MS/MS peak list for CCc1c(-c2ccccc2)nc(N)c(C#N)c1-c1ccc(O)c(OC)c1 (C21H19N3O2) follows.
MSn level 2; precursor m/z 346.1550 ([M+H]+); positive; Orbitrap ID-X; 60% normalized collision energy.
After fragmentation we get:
ABUNDANT:
260.1179 [C17H14N3+], 288.1130 [C18H14N3O+], 302.1287 [C19H16N3O+]
LESS ABUNDANT:
246.1023, 248.1179, 274.1338 [C18H16N3+], 286.1338 [C19H16N3+], 287.1055 [C20H15O2+], 303.1367, 316.1078 [C19H14N3O2+], 330.1231 [C20H16N3O2+], 331.1312 [C20H17N3O2+]
